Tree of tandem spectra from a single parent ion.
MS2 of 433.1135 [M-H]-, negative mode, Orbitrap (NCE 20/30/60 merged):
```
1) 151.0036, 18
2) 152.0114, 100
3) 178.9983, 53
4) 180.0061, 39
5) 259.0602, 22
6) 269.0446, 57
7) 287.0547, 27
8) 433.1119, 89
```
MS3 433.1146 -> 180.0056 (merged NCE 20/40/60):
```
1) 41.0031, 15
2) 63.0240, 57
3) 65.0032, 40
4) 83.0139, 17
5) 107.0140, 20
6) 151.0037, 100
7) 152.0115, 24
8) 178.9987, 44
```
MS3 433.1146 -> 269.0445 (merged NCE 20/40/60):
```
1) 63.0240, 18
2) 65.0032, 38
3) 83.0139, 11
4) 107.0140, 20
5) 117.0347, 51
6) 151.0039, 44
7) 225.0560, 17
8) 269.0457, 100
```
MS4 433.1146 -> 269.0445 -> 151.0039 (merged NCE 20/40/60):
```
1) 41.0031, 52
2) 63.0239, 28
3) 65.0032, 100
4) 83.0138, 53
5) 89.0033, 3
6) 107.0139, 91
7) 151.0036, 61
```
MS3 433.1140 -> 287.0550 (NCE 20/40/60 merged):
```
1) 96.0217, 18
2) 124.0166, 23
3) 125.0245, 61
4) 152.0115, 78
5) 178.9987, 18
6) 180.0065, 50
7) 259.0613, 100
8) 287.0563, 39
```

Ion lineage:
C21H21O10- -(C13H17O5)-> C8H4O5-
C21H21O10- -(C6H12O5)-> C15H9O5- -(C8H6O)-> C7H3O4-
C21H21O10- -(C6H10O4)-> C15H11O6-
Give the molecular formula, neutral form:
C21H22O10
Is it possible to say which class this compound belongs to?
Flavonoids / Flavonoid glycosides
Predicted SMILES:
C1(OC2C(=O)c3c(O)cc(O)cc3OC2c2ccc(O)cc2)OC(C)C(O)C(O)C1O
Compound:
Engeletin
Where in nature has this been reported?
Vitis vinifera, Smilax glabra and 3 more
